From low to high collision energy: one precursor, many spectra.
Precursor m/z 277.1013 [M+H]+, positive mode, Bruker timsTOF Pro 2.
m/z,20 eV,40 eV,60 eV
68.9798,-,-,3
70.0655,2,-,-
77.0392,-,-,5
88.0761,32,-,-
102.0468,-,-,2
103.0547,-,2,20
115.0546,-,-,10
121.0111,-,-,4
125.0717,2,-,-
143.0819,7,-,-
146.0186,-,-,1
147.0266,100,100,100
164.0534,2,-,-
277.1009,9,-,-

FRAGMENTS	147.0266 C9H7S+, 88.0761 C4H10NO+
FORMULA	C14H16N2O2S
SMILES	O=C(NCc1cc2ccccc2s1)NC1CC(O)C1
